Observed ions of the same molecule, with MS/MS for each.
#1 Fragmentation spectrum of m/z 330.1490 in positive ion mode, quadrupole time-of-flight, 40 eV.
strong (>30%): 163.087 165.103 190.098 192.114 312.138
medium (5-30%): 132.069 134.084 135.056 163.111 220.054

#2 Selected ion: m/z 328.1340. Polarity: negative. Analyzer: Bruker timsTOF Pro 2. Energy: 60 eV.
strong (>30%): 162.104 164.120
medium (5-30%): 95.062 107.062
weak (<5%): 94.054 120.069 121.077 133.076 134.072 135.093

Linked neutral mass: 329.1417 from 330.1490 as [M+H]+, 329.1413 from 328.1340 as [M-H]-
formula	C14H23N3O4S
fragments	from the [M-H]- precursor, 164.120 C9H14N3-, 162.104 C9H12N3-, 133.076 C8H9N2-, 107.062 C6H7N2-, 95.062 C5H7N2-
smiles	Cc1nc(C2CCCN(S(=O)(=O)CC(C)C)C2)[nH]c1C(=O)O
